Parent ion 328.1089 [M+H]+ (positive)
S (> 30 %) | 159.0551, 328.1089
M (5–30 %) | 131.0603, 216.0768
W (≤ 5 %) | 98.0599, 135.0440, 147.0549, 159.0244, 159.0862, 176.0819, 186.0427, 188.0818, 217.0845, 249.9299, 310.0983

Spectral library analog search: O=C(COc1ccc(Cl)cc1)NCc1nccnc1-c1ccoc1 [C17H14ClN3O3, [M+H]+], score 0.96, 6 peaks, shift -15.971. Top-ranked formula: C17H14FN3O3. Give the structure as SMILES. O=C(COc1ccc(F)cc1)NCc1nccnc1-c1ccco1. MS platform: Orbitrap ID-X. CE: NCE 20.
